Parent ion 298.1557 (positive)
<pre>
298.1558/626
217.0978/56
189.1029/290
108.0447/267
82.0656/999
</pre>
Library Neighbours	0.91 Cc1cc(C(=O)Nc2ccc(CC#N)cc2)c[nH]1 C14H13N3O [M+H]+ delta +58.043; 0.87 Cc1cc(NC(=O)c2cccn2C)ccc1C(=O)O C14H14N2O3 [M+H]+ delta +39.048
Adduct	[M+H]+
Formula	C17H19N3O2
Fragments	217.0978 C12H13N2O2+; 189.1029 C11H13N2O+; 108.0447 C6H6NO+; 82.0656 C5H8N+
Name	N-[1-(2-methoxyethyl)-1H-indol-5-yl]-1-methyl-1H-pyrrole-2-carboxamide
Smiles	COCCn1ccc2cc(NC(=O)c3cccn3C)ccc21
Instrument	Bruker timsTOF Pro 2
Collision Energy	20 eV
Ccs	174.6
